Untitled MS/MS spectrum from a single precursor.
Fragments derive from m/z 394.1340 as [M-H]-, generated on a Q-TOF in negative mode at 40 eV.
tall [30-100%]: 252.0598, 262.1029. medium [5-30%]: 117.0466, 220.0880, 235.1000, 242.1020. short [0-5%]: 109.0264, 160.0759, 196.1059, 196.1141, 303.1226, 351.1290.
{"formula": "C20H21N5O2S", "smiles": "CC(C)C(Sc1nnc(-c2ccccc2)n1-c1ccccc1)C(=O)NC(N)=O"}
